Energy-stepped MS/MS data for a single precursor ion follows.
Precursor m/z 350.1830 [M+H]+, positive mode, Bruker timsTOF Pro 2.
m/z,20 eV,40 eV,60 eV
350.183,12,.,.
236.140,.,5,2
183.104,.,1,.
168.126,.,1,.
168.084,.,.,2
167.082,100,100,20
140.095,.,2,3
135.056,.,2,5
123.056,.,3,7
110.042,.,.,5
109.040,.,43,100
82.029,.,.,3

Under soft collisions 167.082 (C8H11N2O2+) leads; under hard collisions 109.040 (C5H5N2O+) leads.
{"fragments": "167.082 C8H11N2O2+; 109.040 C5H5N2O+", "formula": "C16H23N5O4", "smiles": "COCCn1cc(C(=O)NC2COCC2Oc2cnn(C)c2)c(C)n1"}
